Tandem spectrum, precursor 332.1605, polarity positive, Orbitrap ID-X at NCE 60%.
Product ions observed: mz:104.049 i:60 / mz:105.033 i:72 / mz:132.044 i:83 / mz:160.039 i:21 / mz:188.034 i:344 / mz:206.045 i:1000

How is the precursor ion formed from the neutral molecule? [M+H]+
Q: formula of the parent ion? C17H22N3O4+
Determine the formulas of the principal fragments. 188.034 C10H6NO3+; 132.044 C8H6NO+
Which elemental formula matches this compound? C17H21N3O4
What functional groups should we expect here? amide; pyridine; furan
Best-matching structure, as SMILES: CNC(=O)C(CC(C)C)NC(=O)c1ccc(-c2ccco2)[nH]c1=O
